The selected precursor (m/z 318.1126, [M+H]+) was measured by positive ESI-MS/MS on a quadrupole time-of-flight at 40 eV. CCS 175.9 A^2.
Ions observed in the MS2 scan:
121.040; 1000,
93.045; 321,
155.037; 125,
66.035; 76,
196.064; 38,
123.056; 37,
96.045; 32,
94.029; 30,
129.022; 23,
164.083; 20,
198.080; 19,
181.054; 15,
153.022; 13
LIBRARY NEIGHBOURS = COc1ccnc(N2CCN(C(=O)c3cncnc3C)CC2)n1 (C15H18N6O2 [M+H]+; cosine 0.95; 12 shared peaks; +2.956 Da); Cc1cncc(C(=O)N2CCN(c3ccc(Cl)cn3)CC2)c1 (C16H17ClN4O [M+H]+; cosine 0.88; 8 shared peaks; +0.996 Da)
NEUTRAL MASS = 317.1043
CANDIDATE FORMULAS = C11H25FNO2PS2 (+1.5 ppm), C15H18F3NOS (-2.5 ppm), C15H16ClN5O (+3.1 ppm), C15H24ClNS2 (+4.6 ppm), C11H20N5O2PS (-7.0 ppm); 52 CHNOPSFCl formulas within 10 ppm
FORMULA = C15H16ClN5O
SMILES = Cc1ncncc1C(=O)N1CCN(c2ccc(Cl)cn2)CC1
